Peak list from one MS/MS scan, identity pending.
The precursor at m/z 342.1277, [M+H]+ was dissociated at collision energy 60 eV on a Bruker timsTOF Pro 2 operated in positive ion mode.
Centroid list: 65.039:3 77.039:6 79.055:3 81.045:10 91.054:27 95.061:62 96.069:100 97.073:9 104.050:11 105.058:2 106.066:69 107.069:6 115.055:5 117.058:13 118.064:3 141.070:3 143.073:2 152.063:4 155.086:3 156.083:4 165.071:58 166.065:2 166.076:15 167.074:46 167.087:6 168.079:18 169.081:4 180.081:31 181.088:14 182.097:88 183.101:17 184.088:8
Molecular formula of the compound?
C18H19N3O2S
Annotation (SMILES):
Cc1n[nH]c(C)c1S(=O)(=O)Nc1ccccc1Cc1ccccc1
Annotated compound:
N-(2-benzylphenyl)-3,5-dimethyl-1H-pyrazole-4-sulfonamide
